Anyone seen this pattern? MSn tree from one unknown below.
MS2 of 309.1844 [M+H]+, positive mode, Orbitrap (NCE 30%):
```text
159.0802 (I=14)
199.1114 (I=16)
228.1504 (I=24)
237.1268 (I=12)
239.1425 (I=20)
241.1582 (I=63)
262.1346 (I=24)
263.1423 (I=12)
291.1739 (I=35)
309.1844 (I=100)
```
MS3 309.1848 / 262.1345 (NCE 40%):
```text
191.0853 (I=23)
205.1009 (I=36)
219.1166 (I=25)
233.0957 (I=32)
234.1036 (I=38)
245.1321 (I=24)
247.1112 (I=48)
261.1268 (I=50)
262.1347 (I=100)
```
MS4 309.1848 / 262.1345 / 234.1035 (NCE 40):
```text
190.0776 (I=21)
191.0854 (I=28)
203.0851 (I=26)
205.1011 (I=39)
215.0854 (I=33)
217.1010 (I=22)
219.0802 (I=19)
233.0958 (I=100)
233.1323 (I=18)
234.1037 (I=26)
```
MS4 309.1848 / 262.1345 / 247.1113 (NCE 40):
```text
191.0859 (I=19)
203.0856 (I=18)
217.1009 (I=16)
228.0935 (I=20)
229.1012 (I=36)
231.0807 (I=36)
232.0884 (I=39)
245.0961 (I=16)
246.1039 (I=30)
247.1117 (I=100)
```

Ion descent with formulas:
C21H25O2+, minus C2H7O gives C19H18O+, minus C2H4 gives C17H14O+
C21H25O2+, minus C2H7O gives C19H18O+, minus CH3 gives C18H15O+
- Which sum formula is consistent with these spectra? C21H24O2
- Any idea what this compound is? Gestrinone
- Predicted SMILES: C#CC1(O)CCC2C3CCC4=CC(=O)CCC4=C3C=CC21CC
